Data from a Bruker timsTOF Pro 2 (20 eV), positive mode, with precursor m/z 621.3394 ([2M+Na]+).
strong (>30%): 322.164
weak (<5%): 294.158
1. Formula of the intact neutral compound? C16H21N5O
2. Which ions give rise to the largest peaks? 322.164 C16H21N5NaO+
3. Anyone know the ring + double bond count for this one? 9
4. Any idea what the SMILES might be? O=C(CCCn1nnc(-c2ccccc2)n1)NCC1CCC1
